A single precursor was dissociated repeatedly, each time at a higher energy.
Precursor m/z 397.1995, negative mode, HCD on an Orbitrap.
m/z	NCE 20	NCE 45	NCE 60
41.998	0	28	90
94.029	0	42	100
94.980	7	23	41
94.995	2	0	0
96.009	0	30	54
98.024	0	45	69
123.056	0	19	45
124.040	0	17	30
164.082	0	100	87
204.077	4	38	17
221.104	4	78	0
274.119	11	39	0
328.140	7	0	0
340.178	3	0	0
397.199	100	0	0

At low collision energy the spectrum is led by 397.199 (C20H25N6O3-); at high energy, 94.029 (C5H4NO-) takes over.
Adduct	[M-H]-
Fragments	274.119 C14H16N3O3-, 221.104 C10H13N4O2-, 204.077 C10H10N3O2-, 164.082 C8H10N3O-, 124.040 C6H6NO2-, 123.056 C6H7N2O-, 98.024 C4H4NO2-, 96.009 C4H2NO2-
Formula	C20H26N6O3
Smiles	CN1C(=O)CC(C(=O)NCc2cccnc2N2CCOCC2)C1c1nccn1C
